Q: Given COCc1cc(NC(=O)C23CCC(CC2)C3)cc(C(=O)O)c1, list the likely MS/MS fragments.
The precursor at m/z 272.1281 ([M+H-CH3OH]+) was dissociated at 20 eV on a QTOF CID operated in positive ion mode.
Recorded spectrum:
m/z                RelativeIntensity  Annotation
121.0652           13                 C8H9O+
131.0476           4                  C9H7O+
157.1012           5
183.1179           7
188.0706           6                  C11H10NO2+
190.0504           10                 C10H8NO3+
272.1290           100                C16H18NO3+
CCS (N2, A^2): 164.9
